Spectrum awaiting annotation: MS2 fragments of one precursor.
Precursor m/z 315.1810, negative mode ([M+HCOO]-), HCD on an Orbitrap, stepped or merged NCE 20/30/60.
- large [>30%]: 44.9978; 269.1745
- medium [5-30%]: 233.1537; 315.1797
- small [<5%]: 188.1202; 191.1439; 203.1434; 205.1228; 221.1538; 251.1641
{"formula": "C15H26O4", "np_class": "Terpenoids / Sesquiterpenoids", "smiles": "CC1(C)CCCC2(C)C1C(O)C=C(CO)C2(O)CO", "name": "12-Hydroxy-6-epi-albrassitriol"}
